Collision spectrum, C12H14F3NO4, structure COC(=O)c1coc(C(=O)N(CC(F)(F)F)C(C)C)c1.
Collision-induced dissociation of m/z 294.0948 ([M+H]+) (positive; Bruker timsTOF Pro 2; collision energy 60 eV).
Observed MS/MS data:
> (85.029,14) [C4H5O2+]
> (92.998,100)
> (95.014,11)
> (97.029,3)
> (106.010,15) [C3H2F2NO+]
> (110.000,3) [C5H2O3+]
> (120.008,2) [C6H2NO2+]
> (120.993,33)
> (123.008,2) [C6H3O3+]
> (125.025,3)
> (153.019,31) [C7H5O4+]
